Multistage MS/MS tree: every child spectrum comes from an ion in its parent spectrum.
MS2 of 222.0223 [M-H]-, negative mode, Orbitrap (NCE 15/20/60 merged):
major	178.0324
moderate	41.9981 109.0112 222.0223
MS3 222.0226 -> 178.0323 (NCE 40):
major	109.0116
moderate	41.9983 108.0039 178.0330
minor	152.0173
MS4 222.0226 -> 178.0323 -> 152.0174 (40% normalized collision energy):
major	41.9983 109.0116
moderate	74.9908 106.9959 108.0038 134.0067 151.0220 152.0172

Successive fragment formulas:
C10H8NO3S- -(CO2)-> C9H8NOS- -(C2H2)-> C7H6NOS-
{"formula": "C10H9NO3S", "smiles": "CC(C(=O)O)n1sc2ccccc2c1=O"}
